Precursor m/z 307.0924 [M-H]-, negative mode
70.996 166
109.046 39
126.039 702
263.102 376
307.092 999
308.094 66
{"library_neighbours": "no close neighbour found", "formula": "C15H17FN2O2S", "precursor_ion": "C15H16FN2O2S-", "neutral_losses": "CO2 (carbon dioxide) to 263.102", "smiles": "n1c(CN(C)Cc2ccc(F)cc2C(=O)O)csc1CC", "instrument": "Bruker timsTOF Pro 2", "collision_energy": "20 eV", "ccs": "173.6"}
